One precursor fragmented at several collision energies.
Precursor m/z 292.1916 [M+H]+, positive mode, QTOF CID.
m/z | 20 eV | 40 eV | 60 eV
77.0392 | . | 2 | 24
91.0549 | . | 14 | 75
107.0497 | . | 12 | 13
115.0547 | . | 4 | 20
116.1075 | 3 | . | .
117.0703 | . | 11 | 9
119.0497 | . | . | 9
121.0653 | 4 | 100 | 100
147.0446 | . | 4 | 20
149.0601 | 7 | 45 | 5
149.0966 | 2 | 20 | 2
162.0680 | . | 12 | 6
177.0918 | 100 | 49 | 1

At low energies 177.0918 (C11H13O2+) dominates the spectrum; 121.0653 (C8H9O+) does so at high energies.
Give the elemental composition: C17H25NO3. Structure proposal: COc1ccc2c(c1)C(NC1CCC(O)CC1)CCCO2.
